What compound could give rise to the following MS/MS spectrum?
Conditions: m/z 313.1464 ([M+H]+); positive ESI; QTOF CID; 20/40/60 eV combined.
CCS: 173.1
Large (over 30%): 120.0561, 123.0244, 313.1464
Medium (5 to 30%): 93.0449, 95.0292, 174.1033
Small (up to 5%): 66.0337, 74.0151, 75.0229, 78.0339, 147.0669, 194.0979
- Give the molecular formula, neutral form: C17H17FN4O
- Anyone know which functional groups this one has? amide, benzene ring, pyridine, aryl fluoride
- Any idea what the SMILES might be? n12ccccc1nnc2C(NC(=O)c1ccccc1F)C(C)C
